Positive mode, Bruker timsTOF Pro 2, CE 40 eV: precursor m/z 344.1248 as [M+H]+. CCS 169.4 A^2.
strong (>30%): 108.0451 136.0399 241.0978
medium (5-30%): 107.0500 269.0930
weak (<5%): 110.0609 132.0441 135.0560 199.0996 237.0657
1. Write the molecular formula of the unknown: C17H17N3O5
2. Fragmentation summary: 269.0930 C15H13N2O3+; 241.0978 C14H13N2O2+; 136.0399 C7H6NO2+; 135.0560 C7H7N2O+; 108.0451 C6H6NO+
3. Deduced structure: C(C(=O)NCC(=O)O)c1ccc(NC(=O)c2cccc(=O)n2C)cc1
